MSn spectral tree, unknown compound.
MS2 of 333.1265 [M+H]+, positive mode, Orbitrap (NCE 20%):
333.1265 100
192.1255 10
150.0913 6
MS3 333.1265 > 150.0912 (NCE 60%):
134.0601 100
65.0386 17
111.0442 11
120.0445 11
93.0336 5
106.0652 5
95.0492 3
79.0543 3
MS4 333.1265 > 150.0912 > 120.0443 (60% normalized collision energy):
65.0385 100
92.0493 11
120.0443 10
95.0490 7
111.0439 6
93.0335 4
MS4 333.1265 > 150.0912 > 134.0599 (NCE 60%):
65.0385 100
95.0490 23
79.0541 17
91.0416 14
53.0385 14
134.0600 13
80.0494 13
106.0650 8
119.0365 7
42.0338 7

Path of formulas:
C17H21N2O3S+ -(C8H9NO2S)-> C9H12NO+ -(C2H6)-> C7H6NO+
C17H21N2O3S+ -(C8H9NO2S)-> C9H12NO+ -(CH4)-> C8H8NO+
FORMULA	C17H20N2O3S
SMILES	COc1ccccc1N1CCN(Cc2ccsc2C(=O)O)CC1
